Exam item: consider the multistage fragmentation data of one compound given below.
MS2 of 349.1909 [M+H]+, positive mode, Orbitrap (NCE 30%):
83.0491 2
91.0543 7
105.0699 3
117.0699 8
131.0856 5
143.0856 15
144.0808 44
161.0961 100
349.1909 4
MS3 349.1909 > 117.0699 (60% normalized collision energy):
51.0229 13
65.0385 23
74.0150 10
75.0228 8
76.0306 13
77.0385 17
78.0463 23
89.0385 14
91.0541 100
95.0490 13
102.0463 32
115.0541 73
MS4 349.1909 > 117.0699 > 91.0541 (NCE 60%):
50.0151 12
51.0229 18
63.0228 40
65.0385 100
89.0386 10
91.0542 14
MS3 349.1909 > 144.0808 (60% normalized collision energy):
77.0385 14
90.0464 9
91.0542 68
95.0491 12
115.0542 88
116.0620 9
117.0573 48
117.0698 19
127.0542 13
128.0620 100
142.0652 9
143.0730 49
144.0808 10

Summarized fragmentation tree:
C22H25N2O2+ -(C13H16N2O2)-> C9H9+ -(C2H2)-> C7H7+
C22H25N2O2+ -(C12H15NO2)-> C10H10N+
Formula: C22H24N2O2
Class: Organoheterocyclic compounds > Indoles and derivatives > Indoles
Smiles: O=C(NCCc1c[nH]c2ccccc12)C1(c2ccccc2)CCOCC1
